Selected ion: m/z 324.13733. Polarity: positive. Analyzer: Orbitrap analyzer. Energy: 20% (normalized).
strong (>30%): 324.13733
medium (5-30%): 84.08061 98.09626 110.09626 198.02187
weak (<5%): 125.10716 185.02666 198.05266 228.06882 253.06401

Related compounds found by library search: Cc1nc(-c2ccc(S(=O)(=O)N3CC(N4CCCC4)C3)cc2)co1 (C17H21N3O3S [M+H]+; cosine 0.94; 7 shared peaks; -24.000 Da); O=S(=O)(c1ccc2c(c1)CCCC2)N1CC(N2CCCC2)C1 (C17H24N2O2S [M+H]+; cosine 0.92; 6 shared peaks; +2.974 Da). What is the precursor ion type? [M+H]+. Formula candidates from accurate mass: C13H23FNO5P (+0.8 ppm), C15H21N3O3S (-1.0 ppm), C17H22ClNO3 (+3.8 ppm), C15H19ClFN5 (-3.9 ppm), C15H24ClF2NS (+4.5 ppm); 19 CHNOPSFCl formulas within 5 ppm. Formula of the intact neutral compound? C15H21N3O3S. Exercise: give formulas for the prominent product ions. 198.02187 C8H8NO3S+; 110.09626 C7H12N+; 98.09626 C6H12N+; 84.08061 C5H10N+. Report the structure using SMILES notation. O=S(=O)(c1ccc(NC(C)=O)cc1)N1CC(N2CCCC2)C1.
